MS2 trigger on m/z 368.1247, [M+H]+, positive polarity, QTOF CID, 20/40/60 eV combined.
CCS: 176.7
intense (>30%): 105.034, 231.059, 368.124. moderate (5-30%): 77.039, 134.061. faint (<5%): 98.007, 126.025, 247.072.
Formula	C17H19F2N3O2S
Smiles	C1C(C(F)F)OCCN1Cc1csc(CNC(=O)c2ccccc2)n1
